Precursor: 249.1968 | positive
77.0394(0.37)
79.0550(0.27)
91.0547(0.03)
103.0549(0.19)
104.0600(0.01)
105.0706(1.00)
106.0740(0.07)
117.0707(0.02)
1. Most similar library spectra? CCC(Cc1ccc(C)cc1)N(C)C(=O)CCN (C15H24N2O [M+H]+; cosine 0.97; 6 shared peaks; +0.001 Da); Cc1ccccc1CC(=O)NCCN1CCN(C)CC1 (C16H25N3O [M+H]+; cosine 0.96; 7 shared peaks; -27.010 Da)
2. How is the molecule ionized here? [M+H]+
3. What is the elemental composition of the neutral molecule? C15H24N2O
4. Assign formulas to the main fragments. 105.0706 C8H9+; 103.0549 C8H7+; 79.0550 C6H7+; 77.0394 C6H5+
5. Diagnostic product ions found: 91.0547 = benzyl/tropylium; 77.0394 = phenyl
6. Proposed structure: Cc1ccc(CC(C)N(C)C(=O)CCCN)cc1
7. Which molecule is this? 4-amino-N-methyl-N-[1-(4-methylphenyl)propan-2-yl]butanamide
8. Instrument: Bruker timsTOF Pro 2
9. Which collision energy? 60 eV
10. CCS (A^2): 157.4
